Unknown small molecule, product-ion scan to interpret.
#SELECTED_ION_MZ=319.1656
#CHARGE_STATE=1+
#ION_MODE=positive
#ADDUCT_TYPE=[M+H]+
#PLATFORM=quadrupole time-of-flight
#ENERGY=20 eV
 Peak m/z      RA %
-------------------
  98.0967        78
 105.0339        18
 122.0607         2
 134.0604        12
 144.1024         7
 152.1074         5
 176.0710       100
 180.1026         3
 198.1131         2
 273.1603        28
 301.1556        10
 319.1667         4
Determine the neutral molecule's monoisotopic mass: 318.1580
Losses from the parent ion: CH2O2 (formic acid (or H2O + CO)) to 273.1603
Informative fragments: 105.0339 = benzoyl
What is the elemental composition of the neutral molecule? C17H22N2O4
Substructures: carboxylic acid, amide, benzene ring
Deduced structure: O=C(CCNC(=O)c1ccccc1)NC1(C(=O)O)CCCCC1
